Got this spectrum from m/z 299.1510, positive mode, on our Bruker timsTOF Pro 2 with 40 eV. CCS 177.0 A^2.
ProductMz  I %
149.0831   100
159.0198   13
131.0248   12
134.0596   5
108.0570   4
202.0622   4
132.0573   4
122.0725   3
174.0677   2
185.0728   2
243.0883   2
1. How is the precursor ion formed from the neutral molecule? [M+H]+
2. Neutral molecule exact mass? 298.1430
3. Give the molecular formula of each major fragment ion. 202.0622 C10H8N3O2+; 159.0198 C8H3N2O2+; 149.0831 C7H9N4+; 131.0248 C7H3N2O+; 108.0570 C5H6N3+
4. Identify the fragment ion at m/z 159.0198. C8H3N2O2+
5. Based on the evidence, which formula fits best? C16H18N4O2
6. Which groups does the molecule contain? tertiary amine, nitrile, piperazine, furan
7. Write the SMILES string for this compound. N1(c2oc(-c3ccco3)nc2C#N)CCN(CC(=C)C)CC1
